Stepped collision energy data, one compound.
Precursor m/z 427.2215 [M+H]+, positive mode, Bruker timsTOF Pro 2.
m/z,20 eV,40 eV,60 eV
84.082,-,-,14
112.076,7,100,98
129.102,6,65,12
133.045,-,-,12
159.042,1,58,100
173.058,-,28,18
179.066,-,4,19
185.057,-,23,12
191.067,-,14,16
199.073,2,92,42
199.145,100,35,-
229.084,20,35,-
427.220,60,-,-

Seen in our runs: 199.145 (C10H19N2O2+) tops the low-energy scan, 159.042 (C8H6F3+) tops the high-energy scan.
Q: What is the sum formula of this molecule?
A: C22H29F3N2O3
Q: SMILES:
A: FC(F)(F)c1cccc(C2(NC(=O)C3CCN(C(=O)C(C)C)CC3)CCOCC2)c1
